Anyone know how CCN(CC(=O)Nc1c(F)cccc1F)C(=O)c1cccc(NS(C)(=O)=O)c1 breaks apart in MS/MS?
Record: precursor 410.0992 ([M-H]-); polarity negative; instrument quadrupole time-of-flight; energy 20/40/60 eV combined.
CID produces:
strong (>30%): 410.100 [C18H18F2N3O4S-] 390.095 [C18H17FN3O4S-]
medium (5-30%): 78.987 [CH3O2S-] 136.020 [C7H3FNO-] 311.108 310.100 [C17H13FN3O2-] 312.115 [C17H15FN3O2-] 128.032 [C6H4F2N-] 281.060 [C12H13N2O4S-] 263.070 169.020
weak (<5%): 63.964 [O2S-] 262.063 174.079 235.052 200.082 [C11H10N3O-] 283.074 175.087 [C10H11N2O-]
Collision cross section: 189.4
